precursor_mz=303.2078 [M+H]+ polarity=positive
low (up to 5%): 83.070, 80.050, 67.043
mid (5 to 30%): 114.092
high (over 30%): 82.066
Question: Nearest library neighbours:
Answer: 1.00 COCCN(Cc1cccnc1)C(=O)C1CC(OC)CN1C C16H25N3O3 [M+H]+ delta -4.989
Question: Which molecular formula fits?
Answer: C18H26N2O2
Question: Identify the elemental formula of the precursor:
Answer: C18H27N2O2+
Question: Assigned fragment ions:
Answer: 114.092 C6H12NO+, 82.066 C5H8N+, 80.050 C5H6N+
Question: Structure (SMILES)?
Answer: COC1CC(C(=O)NCC2CC(c3ccccc3)C2)N(C)C1
Question: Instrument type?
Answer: Bruker timsTOF Pro 2
Question: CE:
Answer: 60 eV
